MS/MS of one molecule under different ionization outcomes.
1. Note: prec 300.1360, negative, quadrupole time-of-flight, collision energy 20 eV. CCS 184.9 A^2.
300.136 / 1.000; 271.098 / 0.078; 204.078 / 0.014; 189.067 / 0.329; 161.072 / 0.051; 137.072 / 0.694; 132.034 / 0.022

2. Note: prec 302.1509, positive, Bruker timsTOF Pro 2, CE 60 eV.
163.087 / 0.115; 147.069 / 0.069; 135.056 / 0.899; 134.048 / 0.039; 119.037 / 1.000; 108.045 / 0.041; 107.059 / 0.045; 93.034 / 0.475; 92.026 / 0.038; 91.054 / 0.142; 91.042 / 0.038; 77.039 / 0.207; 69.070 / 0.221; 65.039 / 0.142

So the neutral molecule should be 301.1433 from 300.1360 as [M-H]-, 301.1436 from 302.1509 as [M+H]+.
formula: C16H19N3O3
fragments: from the [M+H]+ precursor, 135.056 C7H7N2O+; 93.034 C6H5O+; 77.039 C6H5+; 69.070 C5H9+; 65.039 C5H5+
smiles: CCOc1ccc(-c2nnc(NC(=O)C3CCCC3)o2)cc1
